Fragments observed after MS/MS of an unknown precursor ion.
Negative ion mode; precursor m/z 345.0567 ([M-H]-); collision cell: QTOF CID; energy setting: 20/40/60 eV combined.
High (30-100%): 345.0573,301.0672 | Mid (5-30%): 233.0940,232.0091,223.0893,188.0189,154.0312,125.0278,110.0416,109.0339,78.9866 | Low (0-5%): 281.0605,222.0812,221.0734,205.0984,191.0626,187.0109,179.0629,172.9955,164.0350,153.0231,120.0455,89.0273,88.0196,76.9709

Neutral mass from [M-H]-: 345.0567 + 1.0073 = 346.0640 Da.
Taking C13H15FN2O6S from the 122 candidates at 10 ppm (+1.4 ppm error, RDBE 7).
So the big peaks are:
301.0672 C12H14FN2O4S-, loss of carbon dioxide (CO2)
281.0605 C12H13N2O4S-, loss of CHFO2
223.0893 C11H12FN2O2-, loss of C2H2O4S
222.0812 C11H11FN2O2-, loss of C2H3O4S
188.0189 C7H7FNO2S-, loss of C6H7NO4
110.0416 C6H5FN-, loss of C7H9NO6S
78.9866 CH3O2S-, loss of C12H11FN2O4
Product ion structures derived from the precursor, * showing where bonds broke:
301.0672 *C1COCCN1C(=O)c1ccc(F)c(NS(C)(=O)=O)c1
281.0605 *c1ccc(C(=O)N2CCOCC2*)cc1NS(C)(=O)=O
223.0893 *Nc1cc(C(=O)N2CCOCC2*)ccc1F
222.0812 *Nc1cc(C(=O)N2CCOCC2*)ccc1F
The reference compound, CS(=O)(=O)Nc1cc(C(=O)N2CCOCC2C(=O)O)ccc1F, has the formula C13H15FN2O6S.
